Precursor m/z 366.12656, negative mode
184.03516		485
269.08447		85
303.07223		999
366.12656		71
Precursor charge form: [M+Cl]-. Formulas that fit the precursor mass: C14H23ClFN5O (-1.1 ppm), C14H25N3O4S (+1.8 ppm), C15H21N7S (-2.3 ppm), C13H27ClFNO5 (+3.0 ppm), C19H22FNO3 (-3.7 ppm); 21 CHNOPSFCl formulas within 5 ppm. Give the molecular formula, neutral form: C19H22FNO3. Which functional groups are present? amide; alcohol; benzene ring; aryl fluoride. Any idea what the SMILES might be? CC(O)(CCc1ccccc1)CNC(=O)COc1ccc(F)cc1. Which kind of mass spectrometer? Orbitrap ID-X. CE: NCE 15.
